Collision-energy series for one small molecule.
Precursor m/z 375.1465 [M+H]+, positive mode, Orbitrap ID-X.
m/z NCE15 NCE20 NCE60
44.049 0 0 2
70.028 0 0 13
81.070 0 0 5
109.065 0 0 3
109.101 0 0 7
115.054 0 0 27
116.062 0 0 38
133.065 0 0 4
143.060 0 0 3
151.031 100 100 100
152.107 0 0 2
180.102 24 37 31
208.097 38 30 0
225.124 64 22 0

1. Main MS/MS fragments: 225.124 C11H17N2O3+, 208.097 C11H14NO3+, 180.102 C10H14NO2+, 151.031 C9H8Cl+, 116.062 C9H8+, 115.054 C9H7+, 70.028 C3H4NO+
2. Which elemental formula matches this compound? C20H23ClN2O3
3. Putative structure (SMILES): CC(C(=O)NC1CCc2cc(Cl)ccc21)N1C(=O)C2CCCCC2C1=O
